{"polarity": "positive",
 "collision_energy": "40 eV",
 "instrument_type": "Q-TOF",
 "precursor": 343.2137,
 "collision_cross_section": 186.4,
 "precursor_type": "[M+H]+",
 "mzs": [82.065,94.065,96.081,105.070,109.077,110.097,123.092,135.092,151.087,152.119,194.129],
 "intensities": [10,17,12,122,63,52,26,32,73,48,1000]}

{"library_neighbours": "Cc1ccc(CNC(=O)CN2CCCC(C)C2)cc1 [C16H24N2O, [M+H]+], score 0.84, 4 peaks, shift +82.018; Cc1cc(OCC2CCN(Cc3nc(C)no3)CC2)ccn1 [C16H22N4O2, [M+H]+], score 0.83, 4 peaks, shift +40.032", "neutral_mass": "342.2056", "formula": "C19H26N4O2", "smiles": "Cc1nc(CC2CCCN(CC(=O)NCc3ccccc3C)C2)no1"}
